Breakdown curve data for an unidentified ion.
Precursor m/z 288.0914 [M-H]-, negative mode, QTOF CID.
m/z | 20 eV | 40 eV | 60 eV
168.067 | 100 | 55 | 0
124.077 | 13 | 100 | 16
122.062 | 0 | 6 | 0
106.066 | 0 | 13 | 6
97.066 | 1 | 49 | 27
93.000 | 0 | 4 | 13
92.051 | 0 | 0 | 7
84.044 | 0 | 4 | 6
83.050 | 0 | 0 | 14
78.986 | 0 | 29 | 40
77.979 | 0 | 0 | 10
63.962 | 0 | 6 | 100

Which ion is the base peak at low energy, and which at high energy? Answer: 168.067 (C8H10NO3-) and 63.962 (O2S-), respectively.
Proposed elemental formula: C12H19NO5S. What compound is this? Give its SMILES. CC(CS(C)(=O)=O)N(C(=O)C1CC1C(=O)O)C1CC1.
